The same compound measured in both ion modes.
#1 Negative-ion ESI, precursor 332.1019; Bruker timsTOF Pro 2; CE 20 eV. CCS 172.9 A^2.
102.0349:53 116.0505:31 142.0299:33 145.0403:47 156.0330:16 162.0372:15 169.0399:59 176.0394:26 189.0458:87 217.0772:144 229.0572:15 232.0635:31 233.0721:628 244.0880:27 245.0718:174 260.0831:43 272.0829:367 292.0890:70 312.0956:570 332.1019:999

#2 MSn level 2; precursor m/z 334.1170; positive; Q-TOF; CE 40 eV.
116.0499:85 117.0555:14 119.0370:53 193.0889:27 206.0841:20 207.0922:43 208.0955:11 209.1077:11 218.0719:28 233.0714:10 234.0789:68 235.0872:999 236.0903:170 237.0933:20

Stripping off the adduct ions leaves 333.1092 from 332.1019 as [M-H]-, 333.1097 from 334.1170 as [M+H]+.
What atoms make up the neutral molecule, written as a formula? C17H14F3N3O. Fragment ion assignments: from the [M+H]+ precursor, 235.0872 C15H11N2O+; 234.0789 C15H10N2O+; 207.0922 C14H11N2+; 119.0370 C7H5NO+; 116.0499 C8H6N+. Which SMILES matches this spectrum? N#Cc1ccccc1CNc1ccccc1C(=O)NCC(F)(F)F.
